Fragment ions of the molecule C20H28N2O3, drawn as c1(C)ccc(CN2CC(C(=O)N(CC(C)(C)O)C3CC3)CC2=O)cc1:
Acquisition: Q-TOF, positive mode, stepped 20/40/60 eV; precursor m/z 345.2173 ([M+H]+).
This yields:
77.039 ... 6 <C6H5+> / 79.055 ... 6 <C6H7+> / 103.055 ... 6 <C8H7+> / 105.070 ... 100 <C8H9+> / 112.113 ... 8 <C7H14N+> / 223.145 ... 6 <C12H19N2O2+> / 327.207 ... 37 <C20H27N2O2+> / 345.218 ... 4 <C20H29N2O3+>
CCS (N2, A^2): 184.8
